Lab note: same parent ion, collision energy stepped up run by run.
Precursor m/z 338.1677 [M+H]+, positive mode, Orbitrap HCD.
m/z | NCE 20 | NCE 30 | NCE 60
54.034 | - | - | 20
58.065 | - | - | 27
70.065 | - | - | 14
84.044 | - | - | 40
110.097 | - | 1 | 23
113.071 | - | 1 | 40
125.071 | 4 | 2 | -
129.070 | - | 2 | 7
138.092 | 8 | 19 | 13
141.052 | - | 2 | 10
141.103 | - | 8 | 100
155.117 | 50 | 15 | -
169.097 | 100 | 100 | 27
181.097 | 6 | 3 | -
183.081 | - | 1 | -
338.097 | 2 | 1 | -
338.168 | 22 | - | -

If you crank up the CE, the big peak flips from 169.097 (C8H13N2O2+) to 141.103 (C7H13N2O+).
- Best-fit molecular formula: C17H21F2N3O2
- In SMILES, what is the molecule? CC1(C)NC(=O)N(CCCN2CCCc3cc(F)cc(F)c32)C1=O
